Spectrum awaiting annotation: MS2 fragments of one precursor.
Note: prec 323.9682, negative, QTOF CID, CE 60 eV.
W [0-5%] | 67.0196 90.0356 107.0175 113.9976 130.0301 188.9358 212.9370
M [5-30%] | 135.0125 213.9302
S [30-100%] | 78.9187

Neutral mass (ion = [M-H]-): 323.9682 + 1.0073 = 324.9755 Da.
Allowing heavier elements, C13H9BrFNO3 fits at +1.5 ppm (RDBE 9).
Major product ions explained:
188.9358 C6H3BrFO-, loss of C7H5NO2
130.0301 C8H4NO-, loss of C5H4BrFO2
78.9187 Br-, loss of C13H8FNO3; bromide
Parts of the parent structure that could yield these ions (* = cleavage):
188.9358 *Oc1cc(F)c(Br)cc1*
Taken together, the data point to N-(5-bromo-6-fluoro-2,3-dihydro-1-benzofuran-3-yl)furan-3-carboxamide (C13H9BrFNO3; O=C(NC1COc2cc(F)c(Br)cc21)c1ccoc1).
